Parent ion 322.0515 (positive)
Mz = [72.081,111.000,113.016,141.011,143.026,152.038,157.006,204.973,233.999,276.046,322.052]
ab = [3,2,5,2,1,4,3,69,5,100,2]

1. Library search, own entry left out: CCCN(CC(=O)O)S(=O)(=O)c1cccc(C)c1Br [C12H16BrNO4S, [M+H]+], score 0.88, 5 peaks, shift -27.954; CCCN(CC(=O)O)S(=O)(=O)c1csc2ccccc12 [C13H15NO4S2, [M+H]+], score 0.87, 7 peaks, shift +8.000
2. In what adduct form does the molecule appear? [M+H]+
3. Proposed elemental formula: C12H16ClNO5S
4. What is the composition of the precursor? C12H17ClNO5S+
5. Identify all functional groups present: carboxylic acid; methoxy; sulfonamide; benzene ring; aryl chloride
6. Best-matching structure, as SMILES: CCCN(CC(=O)O)S(=O)(=O)c1cc(Cl)ccc1OC
7. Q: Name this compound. 2-(N-propyl-5-chloro-2-methoxybenzenesulfonamido)acetic acid
8. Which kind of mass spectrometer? Bruker timsTOF Pro 2
9. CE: 20 eV
10. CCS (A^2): 161.9
